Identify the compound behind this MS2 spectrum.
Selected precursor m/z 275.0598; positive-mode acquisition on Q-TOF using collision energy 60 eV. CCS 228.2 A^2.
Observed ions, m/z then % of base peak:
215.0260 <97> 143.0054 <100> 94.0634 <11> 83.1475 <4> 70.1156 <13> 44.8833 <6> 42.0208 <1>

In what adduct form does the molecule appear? [M+H]+
Which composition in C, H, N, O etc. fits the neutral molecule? C11H12ClFN2O3
Connectivity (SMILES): Clc1cc(F)ccc1CC(=O)NCCOC(N)=O
